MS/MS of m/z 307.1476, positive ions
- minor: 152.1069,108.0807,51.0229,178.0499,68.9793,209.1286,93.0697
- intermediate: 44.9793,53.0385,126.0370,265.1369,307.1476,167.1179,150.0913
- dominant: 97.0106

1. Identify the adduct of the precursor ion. [M+H]+
2. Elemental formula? C16H22N2O2S
3. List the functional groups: amide; piperidine; thiophene
4. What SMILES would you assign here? CC(=O)N1CCC2(CC1)CC2N(Cc1ccsc1)C(C)=O
5. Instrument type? Orbitrap ID-X, MSn scans merged into one pseudo-MS2
6. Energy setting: NCE 20/30/40/60 merged
